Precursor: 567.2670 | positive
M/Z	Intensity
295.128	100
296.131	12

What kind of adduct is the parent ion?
[2M+Na]+
MolecularFormula:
C13H16N6O
Instrument:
Bruker timsTOF Pro 2
Which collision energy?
40 eV
Collision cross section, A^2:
245.5
